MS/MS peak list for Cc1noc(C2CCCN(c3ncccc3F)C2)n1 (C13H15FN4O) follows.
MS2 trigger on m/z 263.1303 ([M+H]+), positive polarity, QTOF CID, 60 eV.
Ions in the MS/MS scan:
strong (>30%): 96.0247 [C5H3FN+]
medium (5-30%): 151.0668 [C8H8FN2+] 139.0669 [C7H8FN2+] 137.0512 [C7H6FN2+] 135.0483 [C8H6FN+] 131.0611 125.0513 [C6H6FN2+] 119.0606 [C7H7N2+] 113.0516 [C5H6FN2+] 112.0557 112.0436 [C5H5FN2+] 98.0403 [C5H5FN+] 83.0263 76.0181 [C5H2N+] 67.0541 [C5H7+]
weak (<5%): 123.0351 [C6H4FN2+] 80.0491 [C5H6N+] 78.0345 75.0102
